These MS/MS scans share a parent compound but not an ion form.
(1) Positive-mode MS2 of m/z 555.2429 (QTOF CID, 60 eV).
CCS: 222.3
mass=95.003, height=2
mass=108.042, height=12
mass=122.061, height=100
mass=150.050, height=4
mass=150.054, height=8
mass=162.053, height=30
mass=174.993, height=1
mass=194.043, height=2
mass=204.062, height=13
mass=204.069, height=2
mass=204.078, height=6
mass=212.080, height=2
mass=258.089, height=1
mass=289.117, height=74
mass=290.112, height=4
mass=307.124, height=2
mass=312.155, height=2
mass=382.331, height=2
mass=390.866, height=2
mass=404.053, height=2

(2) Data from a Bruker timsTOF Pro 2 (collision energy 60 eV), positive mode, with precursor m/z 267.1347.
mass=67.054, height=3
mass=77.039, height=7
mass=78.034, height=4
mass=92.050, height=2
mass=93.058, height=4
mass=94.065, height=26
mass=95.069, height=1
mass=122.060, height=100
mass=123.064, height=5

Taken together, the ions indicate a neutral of 266.1268 from 555.2429 as [2M+Na]+, 266.1274 from 267.1347 as [M+H]+.
Question: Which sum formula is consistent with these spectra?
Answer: C13H18N2O4
Question: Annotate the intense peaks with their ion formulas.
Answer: from the [2M+Na]+ precursor, 289.117 C13H18N2NaO4+; 162.053 C7H9NNaO2+; 150.054 C8H8NO2+; 122.061 C7H8NO+; 108.042 C4H7NNaO+
Question: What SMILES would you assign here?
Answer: Cc1ccc(C(=O)N2CCOCC2CC(=O)O)n1C
